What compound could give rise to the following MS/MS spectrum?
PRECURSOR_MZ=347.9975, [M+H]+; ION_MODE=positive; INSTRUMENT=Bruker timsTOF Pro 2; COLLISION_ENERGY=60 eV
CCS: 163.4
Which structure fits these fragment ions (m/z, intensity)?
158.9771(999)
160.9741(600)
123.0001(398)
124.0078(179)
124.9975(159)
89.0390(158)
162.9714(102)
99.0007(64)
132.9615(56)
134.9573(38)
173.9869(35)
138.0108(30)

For [M+H]+ the neutral molecule weighs 347.9975 - 1.0073 = 346.9902.
Candidate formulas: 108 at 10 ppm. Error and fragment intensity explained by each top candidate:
C12H8Cl2F5NO -0.3 ppm, 100%
C10H5Cl2F2N7O +0.4 ppm, 100%
C12H11Cl2N3O3S +1.2 ppm, 100%
Fragment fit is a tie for C12H11Cl2N3O3S and C12H8Cl2F5NO. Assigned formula C12H11Cl2N3O3S (+1.2 ppm, RDBE 8).
Which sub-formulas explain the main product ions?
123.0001 C7H4Cl+, loss of C5H8ClN3O3S
89.0390 C7H5+, loss of C5H7Cl2N3O3S
These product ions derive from O=S(=O)(Cc1ccc(Cl)c(Cl)c1)Nc1noc(C2CC2)n1, molecular formula C12H11Cl2N3O3S.
